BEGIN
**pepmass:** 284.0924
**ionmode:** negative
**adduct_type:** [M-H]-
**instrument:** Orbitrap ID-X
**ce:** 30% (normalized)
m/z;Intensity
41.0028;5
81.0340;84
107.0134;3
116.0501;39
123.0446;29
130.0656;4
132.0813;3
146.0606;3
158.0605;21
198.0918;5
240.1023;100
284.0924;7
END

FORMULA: C16H15NO4
FRAGMENTS: 240.1023 C15H14NO2-; 158.0605 C10H8NO-; 123.0446 C7H7O2-; 116.0501 C8H6N-; 81.0340 C5H5O-
SMILES: Cc1ccc(C(=O)N2CC(CC(=O)O)c3ccccc32)o1
